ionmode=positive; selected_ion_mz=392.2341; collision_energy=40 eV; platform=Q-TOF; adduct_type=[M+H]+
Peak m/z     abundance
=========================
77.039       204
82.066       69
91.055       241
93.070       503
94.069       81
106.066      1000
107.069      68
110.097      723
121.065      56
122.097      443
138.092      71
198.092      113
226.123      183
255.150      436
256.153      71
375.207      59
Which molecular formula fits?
C24H29N3O2
Resolved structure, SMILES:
CCN(C(=O)Cc1ccc(NC(=O)C2(N)CC3(CCC3)C2)cc1)c1ccccc1
